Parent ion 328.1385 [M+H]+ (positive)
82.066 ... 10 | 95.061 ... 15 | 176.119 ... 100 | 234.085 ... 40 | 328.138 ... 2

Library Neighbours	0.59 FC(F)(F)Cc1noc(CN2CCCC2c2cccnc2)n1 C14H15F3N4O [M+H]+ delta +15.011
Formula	C14H16F3N5O
Smiles	FC(F)(F)Cc1nnc(C2CCCCN2Cc2cncnc2)o1
Instrument	Bruker timsTOF Pro 2
Collision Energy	20 eV
Ccs	170.7
